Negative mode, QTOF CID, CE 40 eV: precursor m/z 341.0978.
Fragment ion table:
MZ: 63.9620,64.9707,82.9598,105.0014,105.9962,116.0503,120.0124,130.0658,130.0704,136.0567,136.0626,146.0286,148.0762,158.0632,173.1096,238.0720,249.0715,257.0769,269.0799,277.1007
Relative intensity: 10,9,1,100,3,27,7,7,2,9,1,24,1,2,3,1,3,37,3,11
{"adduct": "[M-H]-", "formula": "C15H19FN2O4S", "rdbe": "7", "smiles": "O=C(O)c1ccc(CN2CCN(S(=O)(=O)C3CC3)CC2)c(F)c1", "name": "4-{[4-(cyclopropanesulfonyl)piperazin-1-yl]methyl}-3-fluorobenzoic acid"}
